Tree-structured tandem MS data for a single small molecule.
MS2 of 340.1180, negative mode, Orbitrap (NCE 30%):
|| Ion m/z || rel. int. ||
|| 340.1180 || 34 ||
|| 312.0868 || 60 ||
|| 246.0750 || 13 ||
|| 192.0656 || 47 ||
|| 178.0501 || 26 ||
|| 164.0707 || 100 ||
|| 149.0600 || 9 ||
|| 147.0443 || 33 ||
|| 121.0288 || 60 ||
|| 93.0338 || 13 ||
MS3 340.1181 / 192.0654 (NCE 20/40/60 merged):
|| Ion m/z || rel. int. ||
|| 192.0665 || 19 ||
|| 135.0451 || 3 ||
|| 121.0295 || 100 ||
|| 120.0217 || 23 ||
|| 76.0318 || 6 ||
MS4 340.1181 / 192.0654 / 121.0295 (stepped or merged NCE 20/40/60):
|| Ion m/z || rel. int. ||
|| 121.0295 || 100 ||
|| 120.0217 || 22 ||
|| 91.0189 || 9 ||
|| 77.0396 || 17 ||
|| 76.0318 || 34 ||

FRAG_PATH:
C19H18NO5-, minus C9H8O2 gives C10H10NO3-, minus C3H5NO gives C7H5O2-
{"adduct": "[M-H]-", "formula": "C19H19NO5", "smiles": "COC(=O)c1ccc(C(=O)NCC2(O)CCOc3ccccc32)cc1"}
